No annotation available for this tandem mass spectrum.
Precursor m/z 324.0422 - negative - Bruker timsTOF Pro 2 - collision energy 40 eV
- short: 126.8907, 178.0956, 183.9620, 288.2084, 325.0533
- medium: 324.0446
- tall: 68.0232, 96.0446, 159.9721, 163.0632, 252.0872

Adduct [M-H]- -> M = 324.0422 + 1.0073 = 325.0495 Da
How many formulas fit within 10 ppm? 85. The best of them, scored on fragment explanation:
C12H13ClN5O2P -0.2 ppm, 86%
C13H13Cl2N5O -0.7 ppm, 86%
C9H16N3O6PS -0.8 ppm, 86%
C10H16ClN3O5S -1.4 ppm, 86%
C10H14Cl2FN5O2 -4.3 ppm, 86%
Candidate C13H13Cl2N5O preferred (-0.7 ppm, RDBE 9); candidates such as C12H13ClN5O2P achieve the same coverage only with more heteroatom kinds.
My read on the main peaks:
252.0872 C13H10N5O-, loss of Cl2H2
163.0632 C7H7N4O-, loss of C6H5Cl2N
159.9721 C6H4Cl2N-, loss of C7H8N4O
96.0446 C5H6NO-, loss of C8H6Cl2N4
68.0232 C2H2N3-, loss of C11H10Cl2N2O
Candidate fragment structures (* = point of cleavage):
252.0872 *c1ccc(N2CCC(NC(=O)c3c[nH]nn3)C2)c(*)c1
163.0632 *CCC(C*)NC(=O)c1c[nH]nn1
159.9721 *N(*)c1ccc(Cl)cc1Cl
68.0232 *c1c[nH]nn1
Answer: N-[1-(2,4-dichlorophenyl)pyrrolidin-3-yl]-1H-1,2,3-triazole-4-carboxamide; C13H13Cl2N5O; O=C(NC1CCN(c2ccc(Cl)cc2Cl)C1)c1c[nH]nn1
